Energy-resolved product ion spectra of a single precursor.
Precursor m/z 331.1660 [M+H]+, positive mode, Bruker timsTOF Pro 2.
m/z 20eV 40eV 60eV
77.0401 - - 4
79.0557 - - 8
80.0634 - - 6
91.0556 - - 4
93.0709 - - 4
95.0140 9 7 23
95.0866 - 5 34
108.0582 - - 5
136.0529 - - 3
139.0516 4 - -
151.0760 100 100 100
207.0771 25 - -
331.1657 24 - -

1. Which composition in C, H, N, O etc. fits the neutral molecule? C18H22N2O4
2. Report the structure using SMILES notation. CCc1oc(C(=O)N2CCN(C(=O)c3ccco3)CC2)cc1CC
